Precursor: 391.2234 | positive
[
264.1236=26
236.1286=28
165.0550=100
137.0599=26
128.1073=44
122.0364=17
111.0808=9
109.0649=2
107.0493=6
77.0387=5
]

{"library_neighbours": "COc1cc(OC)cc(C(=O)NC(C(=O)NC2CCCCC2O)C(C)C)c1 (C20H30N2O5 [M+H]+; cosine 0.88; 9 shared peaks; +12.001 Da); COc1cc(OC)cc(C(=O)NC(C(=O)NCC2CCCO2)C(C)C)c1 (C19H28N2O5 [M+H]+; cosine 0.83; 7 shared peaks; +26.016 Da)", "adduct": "[M+H]+", "candidate_formulas": "C21H30N2O5 (+1.7 ppm), C11H32Cl2N10O (+6.1 ppm), C23H32FO2P (+9.6 ppm); 64 CHNOPSFCl formulas within 10 ppm", "formula": "C21H30N2O5", "fragments": "264.1236 C14H18NO4+; 236.1286 C13H18NO3+; 165.0550 C9H9O3+; 137.0599 C8H9O2+; 128.1073 C7H14NO+; 122.0364 C7H6O2+; 111.0808 C7H11O+; 107.0493 C7H7O+", "rdbe": "8", "groups": "amide; methoxy; benzene ring", "smiles": "COc1cc(OC)cc(C(=O)NC(C(=O)NC2CC3OCCCC23)C(C)C)c1", "instrument": "Bruker timsTOF Pro 2", "collision_energy": "stepped 20/40/60 eV", "ccs": "201.4"}
